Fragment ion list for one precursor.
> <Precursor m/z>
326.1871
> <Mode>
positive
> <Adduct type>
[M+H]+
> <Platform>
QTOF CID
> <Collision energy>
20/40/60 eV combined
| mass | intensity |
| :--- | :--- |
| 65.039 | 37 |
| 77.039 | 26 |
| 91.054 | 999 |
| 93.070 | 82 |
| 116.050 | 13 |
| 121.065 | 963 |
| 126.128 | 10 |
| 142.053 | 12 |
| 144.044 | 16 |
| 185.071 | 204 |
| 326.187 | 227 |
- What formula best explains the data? C19H23N3O2
- Deduced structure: COc1ccccc1CN(C(=O)c1cc(N(C)C)ccn1)C1CC1
